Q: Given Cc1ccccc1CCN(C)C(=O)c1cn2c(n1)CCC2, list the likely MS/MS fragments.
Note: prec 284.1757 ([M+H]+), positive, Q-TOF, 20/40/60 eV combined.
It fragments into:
strong (>30%): 284.1764 [C17H22N3O+] 135.0557 [C7H7N2O+]
medium (5-30%): 119.0859 [C9H11+] 107.0607 [C6H7N2+] 107.0243 [C5H3N2O+] 80.0496
weak (<5%): 91.0545 [C7H7+]
CCS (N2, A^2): 163.4
